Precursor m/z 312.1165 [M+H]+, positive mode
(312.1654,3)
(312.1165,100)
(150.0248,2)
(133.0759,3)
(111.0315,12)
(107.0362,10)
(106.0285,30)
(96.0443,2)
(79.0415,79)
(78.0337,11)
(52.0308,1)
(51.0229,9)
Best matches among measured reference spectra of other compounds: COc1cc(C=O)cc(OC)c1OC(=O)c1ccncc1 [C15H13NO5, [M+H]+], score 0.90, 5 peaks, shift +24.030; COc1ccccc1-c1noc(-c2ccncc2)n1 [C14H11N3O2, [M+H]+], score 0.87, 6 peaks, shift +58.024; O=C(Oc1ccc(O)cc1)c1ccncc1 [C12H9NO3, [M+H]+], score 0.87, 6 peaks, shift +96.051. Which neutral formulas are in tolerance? C17H17N3OS (0.0 ppm), C11H16F3N3O4 (-0.2 ppm), C14H15F2N3O3 (+3.5 ppm), C14H18FN3O2S (-3.7 ppm); 18 CHNOPSFCl formulas within 5 ppm. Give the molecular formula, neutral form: C17H17N3OS. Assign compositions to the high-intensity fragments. 107.0362 C6H5NO+, 106.0285 C6H4NO+, 79.0415 C5H5N+, 78.0337 C5H4N+. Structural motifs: amide, nitrile, pyridine, thiophene. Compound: N-(3-cyano-6-ethyl-4,5,6,7-tetrahydro-1-benzothiophen-2-yl)pyridine-4-carboxamide. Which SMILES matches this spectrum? CCC1CCc2c(sc(NC(=O)c3ccncc3)c2C#N)C1. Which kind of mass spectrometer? Orbitrap ID-X, MSn scans merged into one pseudo-MS2. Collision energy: merged NCE 20/40/45/60.
